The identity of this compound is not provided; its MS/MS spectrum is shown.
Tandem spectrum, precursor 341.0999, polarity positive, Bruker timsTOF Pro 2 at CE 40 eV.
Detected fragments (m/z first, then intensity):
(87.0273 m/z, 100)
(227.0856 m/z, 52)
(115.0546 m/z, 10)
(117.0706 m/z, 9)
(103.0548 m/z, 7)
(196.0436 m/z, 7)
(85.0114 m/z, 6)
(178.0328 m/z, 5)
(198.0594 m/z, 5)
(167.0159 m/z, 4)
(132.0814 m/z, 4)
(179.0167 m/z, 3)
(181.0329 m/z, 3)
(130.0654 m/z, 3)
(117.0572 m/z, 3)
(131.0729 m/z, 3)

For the [M+H]+ case the neutral comes to 341.0999 - 1.0073 = 340.0926 Da.
Formula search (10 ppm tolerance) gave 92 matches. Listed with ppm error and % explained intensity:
C10H15F3N6O2S -0.9 ppm, 99%
C11H19F2N4O2PS -2.4 ppm, 99%
C13H14F2N6OS +2.5 ppm, 100%
C15H20N2O3S2 +3.2 ppm, 100%
C13H17FN6S2 -4.1 ppm, 97%
Coverage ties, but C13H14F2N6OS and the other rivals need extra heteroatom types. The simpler C15H20N2O3S2 is right (+3.2 ppm; RDBE 7).
Fragments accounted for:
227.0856 C10H15N2O2S+, loss of C5H6OS
198.0594 C9H12NO2S+, loss of C6H9NOS
196.0436 C9H10NO2S+, loss of C6H11NOS
178.0328 C9H8NOS+, loss of C6H13NO2S
117.0706 C9H9+, loss of C6H12N2O3S2
115.0546 C9H7+, loss of C6H14N2O3S2
103.0548 C8H7+, loss of C7H14N2O3S2
87.0273 C4H7S+, loss of C11H14N2O3S
85.0114 C4H5S+, loss of C11H16N2O3S
These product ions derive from CNS(=O)(=O)c1cccc2c1CCN(C(=O)C1CCSC1)C2, molecular formula C15H20N2O3S2.
